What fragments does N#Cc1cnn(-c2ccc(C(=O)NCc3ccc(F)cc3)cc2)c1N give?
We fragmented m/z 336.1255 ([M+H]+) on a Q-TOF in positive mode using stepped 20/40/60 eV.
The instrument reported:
DOMINANT (>30%): 109.0453	336.1269
INTERMEDIATE (5-30%): 83.0293
MINOR (<5%): 156.0560	168.0568	185.0819	211.0613
